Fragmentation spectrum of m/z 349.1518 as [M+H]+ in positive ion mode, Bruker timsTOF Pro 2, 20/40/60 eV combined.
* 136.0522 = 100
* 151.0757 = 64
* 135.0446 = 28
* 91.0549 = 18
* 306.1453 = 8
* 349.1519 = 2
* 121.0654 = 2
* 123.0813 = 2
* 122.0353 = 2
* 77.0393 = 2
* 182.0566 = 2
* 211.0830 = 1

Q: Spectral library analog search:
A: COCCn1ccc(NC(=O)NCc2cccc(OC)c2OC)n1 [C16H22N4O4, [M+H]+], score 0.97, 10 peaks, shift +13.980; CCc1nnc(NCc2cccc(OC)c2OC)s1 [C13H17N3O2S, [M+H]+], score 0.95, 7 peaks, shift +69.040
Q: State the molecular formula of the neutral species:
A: C16H20N4O5
Q: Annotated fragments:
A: 151.0757 C9H11O2+, 136.0522 C6H6N3O+, 135.0446 C8H7O2+, 91.0549 C7H7+
Q: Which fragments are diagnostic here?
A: 91.0549 = benzyl/tropylium; 77.0393 = phenyl
Q: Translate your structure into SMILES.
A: COC(=O)Cn1ccc(NC(=O)NCc2cccc(OC)c2OC)n1
